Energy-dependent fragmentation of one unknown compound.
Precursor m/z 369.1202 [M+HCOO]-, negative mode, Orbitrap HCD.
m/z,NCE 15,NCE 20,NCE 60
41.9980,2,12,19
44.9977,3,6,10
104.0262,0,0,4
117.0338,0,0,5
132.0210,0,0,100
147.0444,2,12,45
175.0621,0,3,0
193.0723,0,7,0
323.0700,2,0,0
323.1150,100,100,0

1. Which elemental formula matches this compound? C17H16N4O3
2. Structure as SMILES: c1cnc(N2CC(NC(=O)c3cc4cccc(OC)c4o3)C2)cn1
